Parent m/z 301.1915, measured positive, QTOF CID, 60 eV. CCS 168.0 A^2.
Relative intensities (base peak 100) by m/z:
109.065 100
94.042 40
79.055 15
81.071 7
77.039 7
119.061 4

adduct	[M+H]+
formula	C18H24N2O2
fragments	109.065 C7H9O+, 94.042 C6H6O+, 79.055 C6H7+
smiles	CCc1ccc(CNc2ccccc2N2CCC(O)CC2)o1
